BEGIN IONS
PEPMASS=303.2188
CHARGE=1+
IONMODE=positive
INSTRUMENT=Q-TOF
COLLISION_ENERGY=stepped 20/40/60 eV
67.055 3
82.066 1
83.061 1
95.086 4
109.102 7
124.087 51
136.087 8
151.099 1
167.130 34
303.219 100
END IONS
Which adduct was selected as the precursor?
[M+H]+
Candidate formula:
C17H26N4O
Give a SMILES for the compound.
CN(Cc1nnc(C2CC2)n1C)C(=O)CC1CC2CCC1C2
Name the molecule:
2-{bicyclo[2.2.1]heptan-2-yl}-N-[(5-cyclopropyl-4-methyl-4H-1,2,4-triazol-3-yl)methyl]-N-methylacetamide
